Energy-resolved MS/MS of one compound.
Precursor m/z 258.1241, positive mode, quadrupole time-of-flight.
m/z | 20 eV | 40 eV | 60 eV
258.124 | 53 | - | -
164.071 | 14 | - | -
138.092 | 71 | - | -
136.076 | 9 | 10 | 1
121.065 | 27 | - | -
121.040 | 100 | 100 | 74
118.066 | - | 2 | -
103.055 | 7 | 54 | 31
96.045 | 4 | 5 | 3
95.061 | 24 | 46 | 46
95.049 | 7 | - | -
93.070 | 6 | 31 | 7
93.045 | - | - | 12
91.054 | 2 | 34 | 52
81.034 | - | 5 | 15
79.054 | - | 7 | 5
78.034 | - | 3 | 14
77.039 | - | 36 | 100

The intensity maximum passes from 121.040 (C6H5N2O+) at low energy to 77.039 (C6H5+) at high energy.
Adduct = [M+H]+
Fragments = 164.071 C9H10NO2+, 138.092 C8H12NO+, 136.076 C8H10NO+, 121.065 C8H9O+, 121.040 C6H5N2O+, 103.055 C8H7+, 95.061 C5H7N2+, 93.070 C7H9+
Formula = C14H15N3O2
Smiles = O=C(Nc1ccncc1)N1CCCC1c1ccco1
